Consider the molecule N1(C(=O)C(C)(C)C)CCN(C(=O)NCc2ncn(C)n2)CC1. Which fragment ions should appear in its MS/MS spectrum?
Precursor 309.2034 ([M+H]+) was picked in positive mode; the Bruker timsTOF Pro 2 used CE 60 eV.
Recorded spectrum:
96.0565 100 C4H6N3+
87.0924 61 C4H11N2+
69.0452 9 C3H5N2+
85.0774 6 C4H9N2+
113.0704 4 C5H9N2O+
97.0527 2 C3H5N4+
